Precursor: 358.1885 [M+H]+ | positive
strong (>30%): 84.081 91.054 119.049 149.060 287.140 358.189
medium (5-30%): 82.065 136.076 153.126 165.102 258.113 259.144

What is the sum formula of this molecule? C18H23N5O3
Fragmentation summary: 149.060 C9H9O2+, 91.054 C7H7+, 84.081 C5H10N+
Class-specific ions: 91.054 = benzyl/tropylium; 84.081 = tetrahydropyridinium (piperidine type)
Determine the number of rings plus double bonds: 10
What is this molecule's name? N-[1-(1,3-dioxaindan-5-yl)ethyl]-5-methyl-1-(piperidin-4-yl)-1H-1,2,3-triazole-4-carboxamide
2D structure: Cc1c(C(=O)NC(C)c2ccc3c(c2)OCO3)nnn1C1CCNCC1
MS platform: Bruker timsTOF Pro 2
Which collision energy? stepped 20/40/60 eV
CCS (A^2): 202.4
